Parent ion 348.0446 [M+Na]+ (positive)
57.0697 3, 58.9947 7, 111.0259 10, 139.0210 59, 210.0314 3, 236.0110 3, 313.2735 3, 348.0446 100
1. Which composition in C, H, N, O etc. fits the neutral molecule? C13H15N3O3S2
2. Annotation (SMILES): Cc1scc(C(=O)NS(=O)(=O)c2cnc3n2CCC3)c1C
3. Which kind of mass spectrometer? Orbitrap ID-X
4. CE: NCE 20/45/60 merged
